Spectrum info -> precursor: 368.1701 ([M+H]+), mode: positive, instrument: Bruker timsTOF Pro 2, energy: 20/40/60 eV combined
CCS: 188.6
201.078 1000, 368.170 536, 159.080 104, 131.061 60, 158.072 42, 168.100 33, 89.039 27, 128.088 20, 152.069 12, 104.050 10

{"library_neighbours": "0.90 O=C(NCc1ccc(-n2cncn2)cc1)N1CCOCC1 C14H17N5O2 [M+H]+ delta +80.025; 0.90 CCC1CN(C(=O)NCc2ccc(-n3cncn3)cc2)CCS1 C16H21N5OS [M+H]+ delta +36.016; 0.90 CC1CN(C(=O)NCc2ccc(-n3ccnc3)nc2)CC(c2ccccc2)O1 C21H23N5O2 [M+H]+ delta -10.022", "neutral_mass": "367.1620", "candidate_formulas": "C17H20F3N5O (+2.3 ppm), C19H29NO2S2 (-3.1 ppm), C17H28F3NS2 (+3.5 ppm), C16H28ClF2N3S (-8.8 ppm); 57 CHNOPSFCl formulas within 10 ppm", "formula": "C17H20F3N5O", "fragments": "201.078 C10H9N4O+, 168.100 C7H13F3N+", "smiles": "CC1(C)C(C(F)(F)F)CCN1C(=O)NCc1cccc(-n2cncn2)c1"}
